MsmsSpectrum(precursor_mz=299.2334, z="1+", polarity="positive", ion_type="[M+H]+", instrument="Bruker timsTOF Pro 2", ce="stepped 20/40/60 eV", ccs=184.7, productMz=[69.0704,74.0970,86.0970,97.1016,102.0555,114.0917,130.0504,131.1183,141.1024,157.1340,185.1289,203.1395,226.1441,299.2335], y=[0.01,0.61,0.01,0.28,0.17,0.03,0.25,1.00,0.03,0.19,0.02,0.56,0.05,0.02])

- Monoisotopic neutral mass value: 298.2256
- Assign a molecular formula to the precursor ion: C16H31N2O3+
- Product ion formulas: 203.1395 C9H19N2O3+; 131.1183 C6H15N2O+; 130.0504 C5H8NO3+; 97.1016 C7H13+; 74.0970 C4H12N+
- m/z 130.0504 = C5H8NO3+
- What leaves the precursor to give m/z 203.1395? C7H12
- Neutral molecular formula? C16H30N2O3
- Number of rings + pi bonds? 3
- Which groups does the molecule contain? amide
- Enter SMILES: CC(C)CNC(=O)CNC(=O)C(C)OC1CCCC(C)C1
